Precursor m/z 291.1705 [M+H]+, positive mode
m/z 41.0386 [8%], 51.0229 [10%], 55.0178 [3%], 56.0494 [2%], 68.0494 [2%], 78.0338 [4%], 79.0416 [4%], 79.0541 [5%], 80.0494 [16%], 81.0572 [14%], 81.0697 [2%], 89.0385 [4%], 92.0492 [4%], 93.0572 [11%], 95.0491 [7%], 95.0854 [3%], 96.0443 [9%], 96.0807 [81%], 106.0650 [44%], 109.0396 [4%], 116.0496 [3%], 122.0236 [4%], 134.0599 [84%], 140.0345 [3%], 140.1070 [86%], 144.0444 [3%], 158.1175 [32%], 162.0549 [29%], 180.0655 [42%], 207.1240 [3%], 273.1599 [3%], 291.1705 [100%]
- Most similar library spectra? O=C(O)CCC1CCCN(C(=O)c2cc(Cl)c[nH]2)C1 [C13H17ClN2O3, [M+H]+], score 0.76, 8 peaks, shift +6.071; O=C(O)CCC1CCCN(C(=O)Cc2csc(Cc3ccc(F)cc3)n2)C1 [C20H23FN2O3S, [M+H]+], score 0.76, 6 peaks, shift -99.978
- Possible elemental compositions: C16H22N2O3 (+0.6 ppm), C9H22N8OS (-1.7 ppm), C11H23ClN6O (+3.6 ppm); 6 CHNOPSFCl formulas within 5 ppm
- Deduce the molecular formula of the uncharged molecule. C16H22N2O3
- Tentative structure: O=C(O)CCC1CCCN(C(=O)CCc2cccnc2)C1
- Instrument: Orbitrap ID-X, MSn scans merged into one pseudo-MS2
- Energy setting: merged NCE 20/30/40/45/60
